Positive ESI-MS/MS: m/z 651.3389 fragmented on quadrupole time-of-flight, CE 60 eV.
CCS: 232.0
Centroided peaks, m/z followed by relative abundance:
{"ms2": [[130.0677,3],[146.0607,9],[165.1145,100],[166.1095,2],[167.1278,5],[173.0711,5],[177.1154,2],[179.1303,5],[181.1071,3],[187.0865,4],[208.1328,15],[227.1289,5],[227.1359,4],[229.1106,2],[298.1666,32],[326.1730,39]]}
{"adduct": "[2M+H]+", "formula": "C16H19N7O", "fragments": "326.1730 C16H20N7O+; 179.1303 C9H15N4+; 167.1278 C8H15N4+; 165.1145 C8H13N4+", "groups": "amide; benzene ring", "smiles": "CC(C)c1nnc2n1CCN(C(=O)Cn1nnc3ccccc31)C2", "name": "2-(1H-1,2,3-benzotriazol-1-yl)-1-[3-(propan-2-yl)-5H,6H,7H,8H-[1,2,4]triazolo[4,3-a]pyrazin-7-yl]ethan-1-one"}
